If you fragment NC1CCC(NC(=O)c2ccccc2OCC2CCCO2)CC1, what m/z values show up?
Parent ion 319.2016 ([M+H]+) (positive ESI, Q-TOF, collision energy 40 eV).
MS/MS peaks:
81.0706:15[C6H9+] 83.0497:100[C5H7O+] 85.0653:11[C5H9O+] 87.0446:12[C4H7O2+] 98.0971:19[C6H12N+] 121.0292:24[C7H5O2+] 123.0450:40[C7H7O2+] 131.0866:17[C10H11+] 135.0447:15[C8H7O2+] 138.0558:13[C7H8NO2+] 159.0447:22[C10H7O2+] 187.0761:32[C12H11O2+]
CCS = 181.2
